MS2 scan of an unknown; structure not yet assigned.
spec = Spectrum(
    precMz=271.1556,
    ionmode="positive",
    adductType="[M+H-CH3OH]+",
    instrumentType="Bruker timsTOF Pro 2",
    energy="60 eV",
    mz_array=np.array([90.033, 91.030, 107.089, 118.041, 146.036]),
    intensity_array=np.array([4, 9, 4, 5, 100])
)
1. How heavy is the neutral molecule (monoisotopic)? 302.1743
2. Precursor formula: C15H19N4O+
3. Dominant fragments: 146.036 C7H4N3O+; 118.041 C6H4N3+; 90.033 C6H4N+
4. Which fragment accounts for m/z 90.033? C6H4N+
5. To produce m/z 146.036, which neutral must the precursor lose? C8H15N
6. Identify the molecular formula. C16H22N4O2
7. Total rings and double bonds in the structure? 8
8. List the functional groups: amide; methoxy; pyrazole
9. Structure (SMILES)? COCCC1(CNC(=O)c2cnn3ncccc23)CCCC1
